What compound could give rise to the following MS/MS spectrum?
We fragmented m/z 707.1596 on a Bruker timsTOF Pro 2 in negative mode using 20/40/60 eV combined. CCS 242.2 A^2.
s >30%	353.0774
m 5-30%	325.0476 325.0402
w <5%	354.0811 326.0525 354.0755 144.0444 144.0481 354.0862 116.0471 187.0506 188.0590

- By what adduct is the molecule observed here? [2M-H]-
- MolecularFormula: C19H15FN2O2S
- Connectivity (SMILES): O=C(NC1CCSc2ccc(F)cc21)c1cc2ccccc2c(=O)[nH]1
